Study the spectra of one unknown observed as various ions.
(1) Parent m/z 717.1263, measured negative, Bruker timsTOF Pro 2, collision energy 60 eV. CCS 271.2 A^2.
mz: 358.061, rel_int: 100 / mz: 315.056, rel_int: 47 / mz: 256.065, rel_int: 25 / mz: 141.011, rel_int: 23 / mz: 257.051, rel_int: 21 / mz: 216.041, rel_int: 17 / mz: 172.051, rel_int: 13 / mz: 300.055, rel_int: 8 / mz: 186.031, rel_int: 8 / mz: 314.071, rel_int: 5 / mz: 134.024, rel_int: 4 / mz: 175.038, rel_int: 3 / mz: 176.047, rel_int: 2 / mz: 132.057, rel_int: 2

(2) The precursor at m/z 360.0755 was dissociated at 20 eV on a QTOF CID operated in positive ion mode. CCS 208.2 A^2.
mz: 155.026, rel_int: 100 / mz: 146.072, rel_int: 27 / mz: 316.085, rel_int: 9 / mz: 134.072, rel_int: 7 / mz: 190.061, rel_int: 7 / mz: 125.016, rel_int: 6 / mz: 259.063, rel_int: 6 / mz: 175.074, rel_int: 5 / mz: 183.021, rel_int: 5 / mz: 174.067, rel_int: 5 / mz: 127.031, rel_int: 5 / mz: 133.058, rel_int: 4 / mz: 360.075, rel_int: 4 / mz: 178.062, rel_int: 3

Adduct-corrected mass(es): 359.0668 from 717.1263 as [2M-H]-; 359.0682 from 360.0755 as [M+H]+.
1. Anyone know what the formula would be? C17H14ClN3O4
2. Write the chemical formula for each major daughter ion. from the [M+H]+ precursor, 316.085 C16H15ClN3O2+; 190.061 C9H8N3O2+; 155.026 C8H8ClO+; 134.072 C7H8N3+; 125.016 C7H6Cl+
3. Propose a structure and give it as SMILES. c1(C)c(Cl)cccc1OCC(=O)Nc1cccc(-c2noc(=O)[nH]2)c1
4. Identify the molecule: 2-(3-chloro-2-methylphenoxy)-N-[3-(5-oxo-4,5-dihydro-1,2,4-oxadiazol-3-yl)phenyl]acetamide
